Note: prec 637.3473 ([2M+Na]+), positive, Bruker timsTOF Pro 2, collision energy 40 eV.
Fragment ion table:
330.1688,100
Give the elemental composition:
C17H25NO4
Molecule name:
N-[1-(4,5-dimethoxy-2-methylphenyl)ethyl]-2-(oxolan-2-yl)acetamide
Molecular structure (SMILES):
COc1cc(C)c(C(C)NC(=O)CC2CCCO2)cc1OC
